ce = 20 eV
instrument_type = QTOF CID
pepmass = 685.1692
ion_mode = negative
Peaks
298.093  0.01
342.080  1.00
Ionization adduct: [2M-H]-
Chemical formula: C18H17NO4S
